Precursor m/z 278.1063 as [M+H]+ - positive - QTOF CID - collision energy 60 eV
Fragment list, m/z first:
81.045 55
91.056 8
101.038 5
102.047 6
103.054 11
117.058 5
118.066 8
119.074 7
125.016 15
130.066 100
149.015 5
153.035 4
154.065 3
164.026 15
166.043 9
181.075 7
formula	C14H16ClN3O
smiles	O1CCN(Cc2ccn[nH]2)CC1c1ccc(Cl)cc1
